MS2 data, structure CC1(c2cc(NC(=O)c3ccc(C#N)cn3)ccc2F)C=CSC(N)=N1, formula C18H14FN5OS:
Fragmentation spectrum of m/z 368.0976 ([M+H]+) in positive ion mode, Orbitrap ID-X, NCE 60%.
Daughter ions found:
121.040 999 C6H5N2O+
163.055 341
149.035 253
274.079 186 C17H9FN3+
161.064 161 C10H8FN+
202.032 135 C11H8NOS+
188.051 115 C11H7FNO+
173.051 97
115.054 95
135.060 80
292.089 72 C17H11FN3O+
277.065 61 C16H8FN3O+
160.056 41 C10H7FN+
130.040 38 C7H4N3+
185.071 38
43.029 35 CH3N2+
